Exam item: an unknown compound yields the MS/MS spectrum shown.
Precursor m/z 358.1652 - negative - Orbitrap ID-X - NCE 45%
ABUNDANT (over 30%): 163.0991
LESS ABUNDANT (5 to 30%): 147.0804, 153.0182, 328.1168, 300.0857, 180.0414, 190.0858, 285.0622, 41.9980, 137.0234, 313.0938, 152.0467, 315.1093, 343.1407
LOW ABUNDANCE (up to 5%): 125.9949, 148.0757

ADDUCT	[M-H]-
NEUTRAL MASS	359.1733
DIAGNOSTIC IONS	41.9980 = cyanate
FORMULA	C20H25NO5
GROUPS	amide; phenol; methoxy; benzene ring
SMILES	COc1cc(C(=O)Nc2cc(C)c(O)cc2C(C)C)cc(OC)c1OC
NAME	N-(4-Hydroxy-2-isopropyl-5-methylphenyl)-3,4,5-trimethoxybenzamide
